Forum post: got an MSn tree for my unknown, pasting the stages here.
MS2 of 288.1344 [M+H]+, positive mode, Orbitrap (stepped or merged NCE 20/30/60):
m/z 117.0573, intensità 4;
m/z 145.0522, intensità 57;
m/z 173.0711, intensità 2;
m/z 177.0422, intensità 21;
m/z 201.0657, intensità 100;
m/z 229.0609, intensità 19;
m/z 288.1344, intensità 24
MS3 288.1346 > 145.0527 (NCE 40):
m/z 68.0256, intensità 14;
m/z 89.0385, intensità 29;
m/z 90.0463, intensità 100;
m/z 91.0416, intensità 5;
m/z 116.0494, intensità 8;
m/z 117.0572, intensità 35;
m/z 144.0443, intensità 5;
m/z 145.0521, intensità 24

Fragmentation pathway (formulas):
C15H18N3O3+ -(C6H11N2O2)-> C9H7NO+
- Empirical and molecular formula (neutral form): C15H17N3O3
- Which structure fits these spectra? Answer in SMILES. CC(C)NC(=O)CNC(=O)c1ccnc(-c2ccco2)c1
